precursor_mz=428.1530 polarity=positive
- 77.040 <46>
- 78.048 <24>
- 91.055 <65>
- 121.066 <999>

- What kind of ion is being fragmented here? [M+H]+
- Which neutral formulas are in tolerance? C23H25NO5S (+0.9 ppm), C14H30ClF3N3O2PS (+4.7 ppm), C11H20ClF6N9 (+5.3 ppm), C29H18FN3 (-6.4 ppm), C12H25N7O8S (-6.6 ppm); 180 CHNOPSFCl formulas within 10 ppm
- Give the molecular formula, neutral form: C23H25NO5S
- What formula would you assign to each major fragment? 121.066 C8H9O+; 91.055 C7H7+; 77.040 C6H5+
- Informative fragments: 121.066 = methoxybenzyl, 91.055 = benzyl/tropylium, 77.040 = phenyl
- Compound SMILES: COc1ccc(CN(C(=O)Cc2coc3ccc(C)cc23)C2CCS(=O)(=O)C2)cc1
- Instrument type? Bruker timsTOF Pro 2
- CE: 60 eV
- Collision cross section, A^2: 207.1
